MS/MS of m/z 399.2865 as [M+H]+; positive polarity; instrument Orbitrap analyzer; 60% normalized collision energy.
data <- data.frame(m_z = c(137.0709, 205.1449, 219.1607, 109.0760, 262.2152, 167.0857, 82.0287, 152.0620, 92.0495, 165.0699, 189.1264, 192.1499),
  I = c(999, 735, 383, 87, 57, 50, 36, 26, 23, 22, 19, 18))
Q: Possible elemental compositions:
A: C18H39FN2O6 (0.0 ppm), C22H34N6O (-0.5 ppm), C22H42N2S2 (+0.7 ppm), C21H38N2O5 (+2.9 ppm), C24H43ClS (+4.6 ppm); 14 CHNOPSFCl formulas within 5 ppm
Q: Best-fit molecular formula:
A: C22H34N6O
Q: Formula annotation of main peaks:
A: 219.1607 C12H19N4+, 205.1449 C11H17N4+, 137.0709 C7H9N2O+
Q: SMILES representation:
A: c1(CN(CC(C)C)C(=O)c2cn(C)nc2CC)cc(C)nc(N2CCCCC2)n1
